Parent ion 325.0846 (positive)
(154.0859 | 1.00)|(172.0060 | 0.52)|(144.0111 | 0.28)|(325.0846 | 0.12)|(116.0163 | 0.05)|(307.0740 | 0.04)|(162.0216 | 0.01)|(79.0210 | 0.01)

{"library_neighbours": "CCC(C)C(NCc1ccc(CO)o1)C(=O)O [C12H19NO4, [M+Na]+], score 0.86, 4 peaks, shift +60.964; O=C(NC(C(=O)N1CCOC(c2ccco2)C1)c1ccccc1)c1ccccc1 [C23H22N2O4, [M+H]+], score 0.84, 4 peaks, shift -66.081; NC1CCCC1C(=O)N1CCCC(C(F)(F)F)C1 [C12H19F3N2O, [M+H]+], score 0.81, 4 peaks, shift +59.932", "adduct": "[M+H]+", "neutral_mass": "324.0780", "formula": "C14H16N2O5S", "fragments": "307.0740 C14H15N2O4S+, 172.0060 C6H6NO3S+, 154.0859 C8H12NO2+, 144.0111 C5H6NO2S+, 116.0163 C4H6NOS+", "neutral_losses": "H2O (water) to 307.0740", "smiles": "O=C1CSCC(=O)N1CC(=O)Nc1ccc(OC)cc1OC", "instrument": "Orbitrap ID-X", "collision_energy": "15% (normalized)"}
